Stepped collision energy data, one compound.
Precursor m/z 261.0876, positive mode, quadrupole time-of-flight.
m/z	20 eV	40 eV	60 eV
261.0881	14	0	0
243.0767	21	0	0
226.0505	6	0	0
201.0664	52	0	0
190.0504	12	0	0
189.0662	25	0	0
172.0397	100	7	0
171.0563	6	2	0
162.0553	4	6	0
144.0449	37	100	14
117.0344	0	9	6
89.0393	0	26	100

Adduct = [M+H]+
Fragments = 243.0767 C13H11N2O3+; 201.0664 C11H9N2O2+; 189.0662 C10H9N2O2+; 172.0397 C10H6NO2+; 144.0449 C9H6NO+
Formula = C13H12N2O4
Smiles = O=C(O)CCNC(=O)c1cc2ccccc2c(=O)[nH]1
